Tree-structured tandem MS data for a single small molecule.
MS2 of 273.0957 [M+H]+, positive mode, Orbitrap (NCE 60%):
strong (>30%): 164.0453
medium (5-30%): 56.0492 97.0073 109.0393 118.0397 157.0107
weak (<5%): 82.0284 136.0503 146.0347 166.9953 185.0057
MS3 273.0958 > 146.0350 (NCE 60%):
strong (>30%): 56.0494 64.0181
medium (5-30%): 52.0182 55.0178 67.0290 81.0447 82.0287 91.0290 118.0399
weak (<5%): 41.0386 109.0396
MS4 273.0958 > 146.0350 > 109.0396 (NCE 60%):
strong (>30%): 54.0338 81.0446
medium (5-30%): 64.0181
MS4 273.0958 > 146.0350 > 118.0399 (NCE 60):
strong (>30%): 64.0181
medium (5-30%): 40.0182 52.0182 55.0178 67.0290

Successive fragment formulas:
C11H12F3N4O+ -(C4H8F3N)-> C7H4N3O+ -(CO)-> C6H4N3+
1. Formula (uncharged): C11H11F3N4O
2. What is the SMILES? CCN(CC(F)(F)F)C(=O)c1cn2cccnc2n1
